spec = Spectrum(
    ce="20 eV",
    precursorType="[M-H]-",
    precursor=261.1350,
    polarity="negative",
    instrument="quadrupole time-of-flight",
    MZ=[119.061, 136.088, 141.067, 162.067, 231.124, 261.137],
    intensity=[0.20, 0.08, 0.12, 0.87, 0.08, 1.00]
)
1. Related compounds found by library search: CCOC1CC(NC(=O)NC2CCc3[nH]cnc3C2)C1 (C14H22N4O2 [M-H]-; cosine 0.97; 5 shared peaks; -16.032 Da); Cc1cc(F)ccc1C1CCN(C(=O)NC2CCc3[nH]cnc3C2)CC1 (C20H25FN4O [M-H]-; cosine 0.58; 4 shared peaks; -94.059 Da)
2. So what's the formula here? C13H18N4O2
3. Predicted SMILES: O=C(NC1CCc2[nH]cnc2C1)NC1C2COCC21
4. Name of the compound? 3-[(1R,5S,6R)-3-oxabicyclo[3.1.0]hexan-6-yl]-1-(4,5,6,7-tetrahydro-1H-1,3-benzodiazol-5-yl)urea
